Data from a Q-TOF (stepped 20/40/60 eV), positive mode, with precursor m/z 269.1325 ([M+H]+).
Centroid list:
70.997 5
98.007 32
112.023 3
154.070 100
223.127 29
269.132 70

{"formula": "C13H20N2O2S", "smiles": "CC(C)(C)c1nc(CN2CCCC2C(=O)O)cs1"}
